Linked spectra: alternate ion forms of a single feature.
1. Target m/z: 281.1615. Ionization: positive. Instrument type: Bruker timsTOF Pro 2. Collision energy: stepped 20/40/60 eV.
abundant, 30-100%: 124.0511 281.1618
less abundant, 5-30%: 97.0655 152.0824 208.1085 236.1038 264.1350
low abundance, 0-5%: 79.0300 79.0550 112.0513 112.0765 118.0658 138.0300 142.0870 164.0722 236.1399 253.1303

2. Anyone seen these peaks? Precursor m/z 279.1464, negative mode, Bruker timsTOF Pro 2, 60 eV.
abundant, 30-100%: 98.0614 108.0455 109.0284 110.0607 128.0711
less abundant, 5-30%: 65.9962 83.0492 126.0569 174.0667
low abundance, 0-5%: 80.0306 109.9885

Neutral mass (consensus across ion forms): 280.1542 from 281.1615 as [M+H]+, 280.1537 from 279.1464 as [M-H]-
formula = C13H20N4O3
fragments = from the [M+H]+ precursor, 264.1350 C13H18N3O3+, 236.1038 C11H14N3O3+, 208.1085 C10H14N3O2+, 152.0824 C7H10N3O+, 124.0511 C5H6N3O+
smiles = CCOc1cc(NCC2(C(N)=O)CCOCC2)ncn1
